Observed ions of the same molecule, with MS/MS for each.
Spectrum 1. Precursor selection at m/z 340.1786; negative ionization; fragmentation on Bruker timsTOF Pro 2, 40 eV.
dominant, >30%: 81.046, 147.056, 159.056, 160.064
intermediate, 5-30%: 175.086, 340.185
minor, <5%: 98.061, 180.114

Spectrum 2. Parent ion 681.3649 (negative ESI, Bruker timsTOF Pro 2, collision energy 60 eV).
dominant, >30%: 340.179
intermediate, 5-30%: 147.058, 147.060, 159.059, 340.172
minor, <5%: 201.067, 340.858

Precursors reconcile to 341.1859 from 340.1786 as [M-H]-, 341.1861 from 681.3649 as [2M-H]-.
formula	C18H23N5O2
fragments	from the [M-H]- precursor, 180.114 C9H14N3O-; 175.086 C10H11N2O-; 159.056 C9H7N2O-; 147.056 C8H7N2O-; 81.046 C4H5N2-
smiles	Cc1[nH]c(=O)c(C#N)c(C)c1CCC(=O)NCCCn1ccnc1C
